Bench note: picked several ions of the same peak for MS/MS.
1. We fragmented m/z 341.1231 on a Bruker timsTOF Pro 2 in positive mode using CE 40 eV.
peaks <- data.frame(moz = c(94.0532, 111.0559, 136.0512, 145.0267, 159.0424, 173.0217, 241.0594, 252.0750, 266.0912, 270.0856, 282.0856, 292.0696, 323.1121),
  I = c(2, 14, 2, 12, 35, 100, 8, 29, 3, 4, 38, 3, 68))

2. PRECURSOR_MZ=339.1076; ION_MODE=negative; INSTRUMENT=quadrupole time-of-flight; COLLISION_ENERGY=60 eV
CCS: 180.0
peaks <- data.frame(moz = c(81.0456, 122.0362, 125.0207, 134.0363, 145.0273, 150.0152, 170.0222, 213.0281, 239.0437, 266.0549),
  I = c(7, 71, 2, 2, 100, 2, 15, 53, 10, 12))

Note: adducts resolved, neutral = 340.1158 from 341.1231 as [M+H]+; 340.1149 from 339.1076 as [M-H]-.
1. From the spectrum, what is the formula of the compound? C15H15F3N4O2
2. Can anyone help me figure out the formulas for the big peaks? from the [M+H]+ precursor, 323.1121 C15H14F3N4O+; 282.0856 C13H11F3N3O+; 252.0750 C12H9F3N3+; 173.0217 C8H4F3O+; 145.0267 C7H4F3+
3. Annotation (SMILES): CNC(=O)Cn1nc(NC(=O)c2ccc(C(F)(F)F)cc2)cc1C
